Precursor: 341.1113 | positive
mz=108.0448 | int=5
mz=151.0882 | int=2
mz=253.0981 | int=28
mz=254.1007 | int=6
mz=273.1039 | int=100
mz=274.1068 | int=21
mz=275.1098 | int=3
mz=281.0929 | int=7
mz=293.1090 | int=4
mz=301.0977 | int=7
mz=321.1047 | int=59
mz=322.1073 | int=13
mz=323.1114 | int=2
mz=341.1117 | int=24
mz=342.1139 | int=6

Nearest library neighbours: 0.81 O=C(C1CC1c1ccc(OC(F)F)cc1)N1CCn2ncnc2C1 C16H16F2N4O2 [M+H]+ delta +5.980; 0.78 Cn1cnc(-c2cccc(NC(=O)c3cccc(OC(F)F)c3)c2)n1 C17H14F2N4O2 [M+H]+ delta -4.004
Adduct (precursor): [M+H]+
Formula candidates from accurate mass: C16H15F3N2O3 (+1.6 ppm), C14H26ClO3PS (+3.4 ppm), C11H18F2N4O4S (+6.9 ppm), C14H23F2O3PS (-9.8 ppm); 87 CHNOPSFCl formulas within 10 ppm
What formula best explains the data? C16H15F3N2O3
Proposed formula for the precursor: C16H16F3N2O3+
Major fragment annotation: 321.1047 C16H15F2N2O3+; 301.0977 C16H14FN2O3+; 293.1090 C15H15F2N2O2+; 281.0929 C16H13N2O3+; 273.1039 C15H14FN2O2+; 108.0448 C6H6NO+
Present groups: amide; benzene ring; pyridine; trifluoromethyl
Q: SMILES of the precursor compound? CC(Oc1ccccc1C(F)(F)F)C(=O)NCc1ccnc(O)c1
Instrument: Bruker timsTOF Pro 2
Energy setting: 20 eV
Collision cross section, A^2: 172.7
